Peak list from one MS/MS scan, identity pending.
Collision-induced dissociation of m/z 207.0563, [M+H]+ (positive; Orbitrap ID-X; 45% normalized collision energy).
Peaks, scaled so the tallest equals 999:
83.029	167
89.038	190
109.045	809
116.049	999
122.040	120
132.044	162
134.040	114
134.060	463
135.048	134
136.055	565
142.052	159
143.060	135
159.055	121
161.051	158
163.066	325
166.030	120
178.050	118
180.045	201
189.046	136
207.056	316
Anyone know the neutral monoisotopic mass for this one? 206.0492. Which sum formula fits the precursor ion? C10H8FN2O2+. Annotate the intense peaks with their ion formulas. 189.046 C10H6FN2O+, 163.066 C9H8FN2+, 161.051 C9H6FN2+, 159.055 C9H7N2O+, 143.060 C9H7N2+, 142.052 C9H6N2+, 109.045 C7H6F+. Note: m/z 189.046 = C10H6FN2O+. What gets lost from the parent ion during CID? H2O (water) to 189.046, CO2 (carbon dioxide) to 163.066, CH2O2 (formic acid (or H2O + CO)) to 161.051. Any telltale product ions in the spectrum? 109.045 = fluorobenzyl. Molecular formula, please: C10H7FN2O2. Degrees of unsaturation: 8. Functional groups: carboxylic acid; benzene ring; pyrazole; aryl fluoride. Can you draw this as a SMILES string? O=C(O)c1ccc(-n2cccn2)c(F)c1.
